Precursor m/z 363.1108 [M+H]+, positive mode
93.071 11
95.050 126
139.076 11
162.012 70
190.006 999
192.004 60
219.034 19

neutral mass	362.1033
candidate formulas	C11H18F4N4O3S (-0.1 ppm), C18H19ClN2O4 (+0.5 ppm), C11H16ClF5N6 (-2.7 ppm), C12H23FO9S (-3.2 ppm), C13H16F6N2O3 (-8.3 ppm); 117 CHNOPSFCl formulas within 10 ppm
formula	C18H19ClN2O4
smiles	c1cc(Cl)c2cccnc2c1C(=O)NCC(C(=O)O)C1CCOCC1
instrument	Bruker timsTOF Pro 2
collision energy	40 eV
ccs	184.7
